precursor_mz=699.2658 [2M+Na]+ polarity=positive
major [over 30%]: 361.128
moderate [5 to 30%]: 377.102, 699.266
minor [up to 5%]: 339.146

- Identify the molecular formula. C18H18N4O3
- Fragment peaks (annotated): 361.128 C18H18N4NaO3+
- MS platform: Bruker timsTOF Pro 2
- Collision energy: 20 eV
- CCS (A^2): 242.3
